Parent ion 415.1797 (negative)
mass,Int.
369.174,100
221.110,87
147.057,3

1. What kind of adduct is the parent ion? [M+HCOO]-
2. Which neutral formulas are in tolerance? C20H23FN4O2 (+2.7 ppm), C17H27FN4O2S (-6.4 ppm), C15H32ClN2O4P (+7.2 ppm), C13H28FN4O5P (+9.1 ppm); 65 CHNOPSFCl formulas within 10 ppm
3. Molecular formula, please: C20H23FN4O2
4. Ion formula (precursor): C21H24FN4O4-
5. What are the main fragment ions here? 369.174 C20H22FN4O2-, 221.110 C12H14FN2O-, 147.057 C8H7N2O-
6. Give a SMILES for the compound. Cc1ccc(C(=O)N2CCN(C(=O)NCc3ccncc3C)CC2)cc1F
7. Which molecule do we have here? 4-(3-fluoro-4-methylbenzoyl)-N-[(3-methylpyridin-4-yl)methyl]piperazine-1-carboxamide
8. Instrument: Bruker timsTOF Pro 2
9. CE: 20 eV
10. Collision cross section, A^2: 276.1
